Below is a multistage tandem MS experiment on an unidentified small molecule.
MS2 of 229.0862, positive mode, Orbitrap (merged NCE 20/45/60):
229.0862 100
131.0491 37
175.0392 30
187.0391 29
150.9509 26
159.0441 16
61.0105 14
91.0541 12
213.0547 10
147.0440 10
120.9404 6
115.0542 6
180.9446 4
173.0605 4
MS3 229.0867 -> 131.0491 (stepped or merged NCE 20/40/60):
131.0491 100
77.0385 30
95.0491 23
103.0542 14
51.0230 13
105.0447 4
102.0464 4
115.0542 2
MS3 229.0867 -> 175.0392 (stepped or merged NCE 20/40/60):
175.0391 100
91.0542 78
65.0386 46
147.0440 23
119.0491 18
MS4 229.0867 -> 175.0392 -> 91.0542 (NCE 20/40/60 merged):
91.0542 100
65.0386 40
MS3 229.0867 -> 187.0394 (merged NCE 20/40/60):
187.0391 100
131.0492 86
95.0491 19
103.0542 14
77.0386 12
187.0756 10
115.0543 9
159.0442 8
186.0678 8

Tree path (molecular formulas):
C14H13O3+ -(C5H6O2)-> C9H7O+
C14H13O3+ -(C4H6)-> C10H7O3+
C14H13O3+ -(C3H6)-> C11H7O3+
In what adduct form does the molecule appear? [M+H-H2O]+. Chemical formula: C14H14O4. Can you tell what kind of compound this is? Pyranocoumarins. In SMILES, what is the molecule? CC1(C)Oc2cc3oc(=O)ccc3cc2CC1O. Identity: Decursinol. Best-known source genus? Angelica.
